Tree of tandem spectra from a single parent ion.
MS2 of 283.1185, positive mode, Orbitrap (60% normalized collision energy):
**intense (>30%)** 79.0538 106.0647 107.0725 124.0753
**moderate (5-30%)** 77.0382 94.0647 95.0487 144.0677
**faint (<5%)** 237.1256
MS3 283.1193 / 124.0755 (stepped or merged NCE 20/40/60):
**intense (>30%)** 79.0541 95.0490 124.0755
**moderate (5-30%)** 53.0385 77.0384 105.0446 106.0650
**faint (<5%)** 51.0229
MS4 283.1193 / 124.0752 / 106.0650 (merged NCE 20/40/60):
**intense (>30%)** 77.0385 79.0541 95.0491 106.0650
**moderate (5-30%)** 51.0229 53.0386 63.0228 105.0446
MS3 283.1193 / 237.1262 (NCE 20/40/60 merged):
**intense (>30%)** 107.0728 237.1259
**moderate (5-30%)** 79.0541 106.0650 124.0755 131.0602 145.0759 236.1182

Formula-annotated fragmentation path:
C15H15N4O2+, minus NO2 gives C15H15N3+
ADDUCT: [M+H]+
FORMULA: C15H14N4O2
SMILES: Cc1cccc(Cn2nc(C)c3c([N+](=O)[O-])cccc32)n1
NAME: 3-methyl-1-((6-methylpyridin-2-yl)methyl)-4-nitro-1H-indazole
